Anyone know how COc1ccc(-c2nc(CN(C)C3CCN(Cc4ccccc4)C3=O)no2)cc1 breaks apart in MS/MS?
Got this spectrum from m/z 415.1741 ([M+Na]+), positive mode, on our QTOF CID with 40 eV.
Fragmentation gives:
# 0-5%
70.0653 [C4H8N+],158.0983 [C11H12N+]
# 5-30%
72.0813 [C4H10N+],91.0544 [C7H7+],146.0976 [C10H12N+]
# 30-100%
189.1396 [C12H17N2+],217.1349 [C13H17N2O+]
